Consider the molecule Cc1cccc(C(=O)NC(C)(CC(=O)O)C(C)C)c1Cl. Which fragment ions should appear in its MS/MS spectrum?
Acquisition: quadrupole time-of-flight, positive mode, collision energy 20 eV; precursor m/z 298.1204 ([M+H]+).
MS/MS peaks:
# | mass/charge | abundance | Ion
:--- | :--- | :--- | :---
1 | 83.0861 | 2 | C6H11+
2 | 86.0970 | 2 | C5H12N+
3 | 111.0811 | 25 | C7H11O+
4 | 127.0319 | 3 | C7H8Cl+
5 | 129.0916 | 3 | C7H13O2+
6 | 153.0110 | 76 | C8H6ClO+
7 | 170.0376 | 100 | C8H9ClNO+
8 | 238.0999 | 8 | C13H17ClNO+
9 | 280.1106 | 20 | C15H19ClNO2+
10 | 298.1209 | 5 | C15H21ClNO3+
